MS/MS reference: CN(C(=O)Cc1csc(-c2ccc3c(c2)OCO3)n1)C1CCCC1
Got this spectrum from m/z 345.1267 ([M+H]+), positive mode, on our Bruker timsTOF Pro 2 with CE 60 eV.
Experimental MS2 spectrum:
abundant, 30-100%: 70.9946 148.0396 218.0272 [C11H8NO2S+] | less abundant, 5-30%: 133.0108 160.0213 [C9H6NS+] 161.0063 188.0167 [C10H6NOS+] | low abundance, 0-5%: 69.0697 [C5H9+] 72.9904 100.1123 [C6H14N+] 174.0552 220.0270 246.0217 [C12H8NO3S+]
Ion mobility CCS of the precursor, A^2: 185.2
